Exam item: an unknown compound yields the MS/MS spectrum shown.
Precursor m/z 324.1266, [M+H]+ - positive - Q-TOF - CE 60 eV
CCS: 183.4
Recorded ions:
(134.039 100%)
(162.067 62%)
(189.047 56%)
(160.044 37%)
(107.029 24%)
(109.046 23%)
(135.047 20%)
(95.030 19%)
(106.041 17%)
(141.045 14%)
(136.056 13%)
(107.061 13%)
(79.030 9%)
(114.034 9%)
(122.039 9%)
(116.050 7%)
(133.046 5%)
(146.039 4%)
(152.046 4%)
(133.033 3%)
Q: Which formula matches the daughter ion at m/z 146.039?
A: C9H5FN+
Q: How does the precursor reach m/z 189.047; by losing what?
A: C7H9N3
Q: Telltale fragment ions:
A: 109.046 = fluorobenzyl
Q: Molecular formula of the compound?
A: C17H14FN5O
Q: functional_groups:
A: amide; benzene ring; pyrazole; pyrimidine; aryl fluoride
Q: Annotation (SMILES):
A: O=C(Nc1cnc(C2CC2)nc1)c1ccn(-c2cccc(F)c2)n1
